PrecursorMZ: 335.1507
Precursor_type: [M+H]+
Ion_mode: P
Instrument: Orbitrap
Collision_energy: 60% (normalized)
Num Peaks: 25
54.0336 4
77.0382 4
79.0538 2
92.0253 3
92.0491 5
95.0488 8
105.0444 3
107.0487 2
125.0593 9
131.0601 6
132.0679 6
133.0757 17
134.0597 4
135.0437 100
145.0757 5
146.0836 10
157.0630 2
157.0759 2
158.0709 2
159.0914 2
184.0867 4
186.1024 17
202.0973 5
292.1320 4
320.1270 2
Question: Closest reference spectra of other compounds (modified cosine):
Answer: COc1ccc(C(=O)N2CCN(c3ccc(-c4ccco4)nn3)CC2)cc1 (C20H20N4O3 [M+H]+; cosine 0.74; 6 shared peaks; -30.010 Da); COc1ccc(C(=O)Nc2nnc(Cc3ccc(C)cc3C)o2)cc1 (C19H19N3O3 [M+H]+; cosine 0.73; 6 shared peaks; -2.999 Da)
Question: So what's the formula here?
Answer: C19H18N4O2
Question: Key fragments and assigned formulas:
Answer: 146.0836 C9H10N2+; 145.0757 C9H9N2+; 133.0757 C8H9N2+; 132.0679 C8H8N2+; 131.0601 C8H7N2+; 95.0488 C6H7O+; 77.0382 C6H5+
Question: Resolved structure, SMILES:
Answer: COc1ccc(-c2nc(CCn3c(C)nc4ccccc43)no2)cc1
